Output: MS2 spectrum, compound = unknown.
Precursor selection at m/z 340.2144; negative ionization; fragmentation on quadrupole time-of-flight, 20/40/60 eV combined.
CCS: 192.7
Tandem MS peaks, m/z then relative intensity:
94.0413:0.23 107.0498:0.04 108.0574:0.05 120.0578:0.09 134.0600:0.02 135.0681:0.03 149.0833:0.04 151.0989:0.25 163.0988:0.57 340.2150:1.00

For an [M-H]- ion, the uncharged species has mass 340.2144 + 1.0073 = 341.2217 Da.
formula_candidates=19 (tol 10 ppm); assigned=C19H27N5O; error=+0.3 ppm; rdbe=9
Fragment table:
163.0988 C8H11N4-, loss of C11H15NO
151.0989 C7H11N4-, loss of C12H15NO
149.0833 C7H9N4-, loss of C12H17NO
120.0578 C6H6N3-, loss of C13H20N2O
108.0574 C5H6N3-, loss of C14H20N2O
107.0498 C7H7O-, loss of C12H19N5
94.0413 C4H4N3-, loss of C15H22N2O
Correct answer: CC(C)N(Cc1ccccc1)C(=O)CN1CCC(c2nnc[nH]2)CC1 with formula C19H27N5O
